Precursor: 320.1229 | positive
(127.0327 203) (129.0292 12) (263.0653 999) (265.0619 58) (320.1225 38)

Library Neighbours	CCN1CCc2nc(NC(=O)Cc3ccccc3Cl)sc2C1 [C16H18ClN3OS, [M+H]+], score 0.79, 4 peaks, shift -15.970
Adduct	[M+H]+
Formula	C16H18FN3OS
Smiles	CCN1CCc2nc(NC(=O)Cc3cccc(F)c3)sc2C1
Instrument	Bruker timsTOF Pro 2
Collision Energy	20 eV
Ccs	182.3
